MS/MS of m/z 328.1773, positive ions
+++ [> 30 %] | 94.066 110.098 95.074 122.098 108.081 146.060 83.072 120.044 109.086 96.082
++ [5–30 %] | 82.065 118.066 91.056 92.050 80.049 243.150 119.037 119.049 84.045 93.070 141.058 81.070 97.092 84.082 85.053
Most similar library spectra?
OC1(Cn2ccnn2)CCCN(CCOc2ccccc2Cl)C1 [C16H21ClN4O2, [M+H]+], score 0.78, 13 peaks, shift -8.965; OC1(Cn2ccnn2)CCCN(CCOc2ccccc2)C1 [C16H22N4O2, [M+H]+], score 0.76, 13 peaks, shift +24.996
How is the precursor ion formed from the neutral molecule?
[M+H]+
What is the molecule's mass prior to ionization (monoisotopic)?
327.1695
Best-fit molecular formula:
C17H21N5O2
Assigned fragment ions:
110.098 C7H12N+; 95.074 C6H9N+; 94.066 C6H8N+
Functional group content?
alcohol; tertiary amine; nitrile; benzene ring; piperidine
Q: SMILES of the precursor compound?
N#Cc1ccccc1OCCN1CCCC(O)(Cn2ccnn2)C1
Instrument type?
Bruker timsTOF Pro 2
Energy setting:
60 eV
CCS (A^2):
174.1
